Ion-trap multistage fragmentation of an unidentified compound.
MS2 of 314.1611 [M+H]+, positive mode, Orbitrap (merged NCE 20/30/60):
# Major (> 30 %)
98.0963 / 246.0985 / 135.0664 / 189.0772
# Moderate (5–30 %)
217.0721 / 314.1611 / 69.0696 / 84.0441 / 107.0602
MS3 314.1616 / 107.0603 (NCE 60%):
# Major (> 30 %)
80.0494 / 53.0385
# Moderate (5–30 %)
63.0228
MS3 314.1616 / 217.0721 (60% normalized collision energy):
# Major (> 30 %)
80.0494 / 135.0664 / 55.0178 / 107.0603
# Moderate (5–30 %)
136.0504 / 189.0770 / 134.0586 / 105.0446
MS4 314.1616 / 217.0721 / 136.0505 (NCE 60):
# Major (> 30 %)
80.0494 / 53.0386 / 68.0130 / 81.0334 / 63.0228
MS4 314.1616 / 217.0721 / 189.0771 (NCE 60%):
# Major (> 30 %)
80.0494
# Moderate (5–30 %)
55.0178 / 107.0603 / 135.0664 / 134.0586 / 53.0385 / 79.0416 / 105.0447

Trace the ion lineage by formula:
C16H20N5O2+, minus C10H13N3O2 gives C6H7N2+
C16H20N5O2+, minus C6H11N gives C10H9N4O2+, minus CO gives C9H9N4O+
1. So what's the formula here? C16H19N5O2
2. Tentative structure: O=C(Nc1ccc2n[nH]nc2c1)C1CC(=O)N(C2CCCC2)C1
